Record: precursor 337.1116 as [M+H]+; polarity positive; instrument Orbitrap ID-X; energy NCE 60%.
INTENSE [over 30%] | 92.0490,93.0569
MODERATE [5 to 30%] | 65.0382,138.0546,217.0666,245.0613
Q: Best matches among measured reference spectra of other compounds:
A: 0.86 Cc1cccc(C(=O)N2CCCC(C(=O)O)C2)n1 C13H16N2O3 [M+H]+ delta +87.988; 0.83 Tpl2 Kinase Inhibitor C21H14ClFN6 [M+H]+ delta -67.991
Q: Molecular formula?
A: C18H16N4OS
Q: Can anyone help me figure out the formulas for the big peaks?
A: 217.0666 C11H11N3S+, 93.0569 C6H7N+, 92.0490 C6H6N+
Q: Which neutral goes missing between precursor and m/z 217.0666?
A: C7H6NO
Q: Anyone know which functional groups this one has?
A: pyridine, thiophene, pyrimidine
Q: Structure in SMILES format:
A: Cc1cc(C)c2c(n1)sc1c(=O)n(Cc3cccnc3)c(C)nc12
Q: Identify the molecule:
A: 2,7,9-trimethyl-3-(3-pyridinylmethyl)pyrido[3',2':4,5]thieno[3,2-d]pyrimidin-4(3H)-one
